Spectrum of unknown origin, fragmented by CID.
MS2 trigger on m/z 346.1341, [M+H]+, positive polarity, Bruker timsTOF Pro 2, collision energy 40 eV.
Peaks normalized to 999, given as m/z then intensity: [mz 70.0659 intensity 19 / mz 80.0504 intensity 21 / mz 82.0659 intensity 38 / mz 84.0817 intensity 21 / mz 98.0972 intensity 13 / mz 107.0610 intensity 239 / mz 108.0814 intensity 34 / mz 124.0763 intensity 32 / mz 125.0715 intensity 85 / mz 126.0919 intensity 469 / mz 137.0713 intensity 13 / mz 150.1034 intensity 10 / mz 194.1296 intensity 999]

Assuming [M+H]+, what neutral mass results? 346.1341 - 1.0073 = 345.1268 Da.
Formula: C16H19N5O2S, +2.5 ppm, RDBE 10 (one of 67 candidates at 10 ppm).
What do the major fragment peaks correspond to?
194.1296 C10H16N3O+, loss of C6H4N2OS
126.0919 C7H12NO+, loss of C9H8N4OS
125.0715 C6H9N2O+, loss of C10H11N3OS
107.0610 C6H7N2+, loss of C10H13N3O2S
82.0659 C5H8N+, loss of C11H12N4O2S
The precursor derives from 2-[(1H-pyrazol-1-yl)methyl]-4-{1-[3-(thiophen-2-yl)-1,2,4-oxadiazol-5-yl]ethyl}morpholine (C16H19N5O2S), SMILES s1cccc1-c1noc(C(C)N2CCOC(Cn3cccn3)C2)n1.
